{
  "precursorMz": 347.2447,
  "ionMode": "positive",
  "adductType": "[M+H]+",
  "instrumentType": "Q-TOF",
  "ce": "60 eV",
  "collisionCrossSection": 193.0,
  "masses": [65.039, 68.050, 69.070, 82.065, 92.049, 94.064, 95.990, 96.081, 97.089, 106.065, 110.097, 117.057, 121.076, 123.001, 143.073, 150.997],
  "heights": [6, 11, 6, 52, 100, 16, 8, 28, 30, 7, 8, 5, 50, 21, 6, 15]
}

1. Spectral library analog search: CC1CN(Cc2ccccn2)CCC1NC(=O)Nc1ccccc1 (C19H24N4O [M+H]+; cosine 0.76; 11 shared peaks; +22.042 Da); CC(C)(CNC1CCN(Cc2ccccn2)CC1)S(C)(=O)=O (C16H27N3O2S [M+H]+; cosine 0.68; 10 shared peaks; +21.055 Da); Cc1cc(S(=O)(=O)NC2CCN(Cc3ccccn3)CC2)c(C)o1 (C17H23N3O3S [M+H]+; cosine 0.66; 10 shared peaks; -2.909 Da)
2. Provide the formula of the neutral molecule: C19H30N4O2
3. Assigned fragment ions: 121.076 C7H9N2+, 110.097 C7H12N+, 97.089 C6H11N+, 96.081 C6H10N+, 94.064 C6H8N+, 92.049 C6H6N+, 82.065 C5H8N+, 68.050 C4H6N+
4. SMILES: c1ccnc(CN2CCC(NC3CCN(C(=O)OC)CC3)C(C)C2)c1
